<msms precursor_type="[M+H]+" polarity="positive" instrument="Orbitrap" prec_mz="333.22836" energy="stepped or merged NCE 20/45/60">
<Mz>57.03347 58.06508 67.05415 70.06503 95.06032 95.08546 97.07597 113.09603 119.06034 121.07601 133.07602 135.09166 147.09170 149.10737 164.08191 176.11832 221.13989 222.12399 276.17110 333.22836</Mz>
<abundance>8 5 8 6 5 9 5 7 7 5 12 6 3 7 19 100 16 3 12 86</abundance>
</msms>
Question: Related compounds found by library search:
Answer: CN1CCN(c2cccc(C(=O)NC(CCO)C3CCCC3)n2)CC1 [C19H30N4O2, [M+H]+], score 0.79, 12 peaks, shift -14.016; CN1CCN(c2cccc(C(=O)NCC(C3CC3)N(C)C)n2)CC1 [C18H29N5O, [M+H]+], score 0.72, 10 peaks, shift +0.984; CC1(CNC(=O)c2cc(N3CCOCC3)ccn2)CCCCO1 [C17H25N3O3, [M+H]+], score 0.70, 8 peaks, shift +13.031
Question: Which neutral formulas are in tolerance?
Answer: C18H28N4O2 (-0.4 ppm), C13H29ClN8 (+2.1 ppm), C13H28F4N4O (+3.5 ppm), C11H25FN10O (+4.2 ppm); 8 CHNOPSFCl formulas within 5 ppm
Question: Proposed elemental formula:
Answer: C18H28N4O2
Question: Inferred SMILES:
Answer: C1CN(C)CCN1c1cccc(C(=O)NCC2(C)CCCCO2)n1
